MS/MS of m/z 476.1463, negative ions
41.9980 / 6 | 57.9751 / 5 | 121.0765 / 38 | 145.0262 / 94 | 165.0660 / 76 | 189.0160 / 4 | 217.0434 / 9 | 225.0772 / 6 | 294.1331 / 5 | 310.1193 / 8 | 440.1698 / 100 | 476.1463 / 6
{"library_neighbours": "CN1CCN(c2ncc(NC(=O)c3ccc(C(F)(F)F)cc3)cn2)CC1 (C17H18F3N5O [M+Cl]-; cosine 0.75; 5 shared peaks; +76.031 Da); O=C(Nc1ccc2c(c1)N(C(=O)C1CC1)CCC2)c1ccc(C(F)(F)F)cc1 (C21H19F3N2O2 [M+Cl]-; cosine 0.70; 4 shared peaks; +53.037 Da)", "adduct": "[M+Cl]-", "formula": "C23H22F3N5O", "diagnostic_ions": "41.9980 = cyanate", "rdbe": "14", "smiles": "CN1CCN(c2ccc(-c3cccc(NC(=O)c4ccc(C(F)(F)F)cc4)c3)nn2)CC1", "instrument": "Orbitrap ID-X", "collision_energy": "merged NCE 15/20/60"}
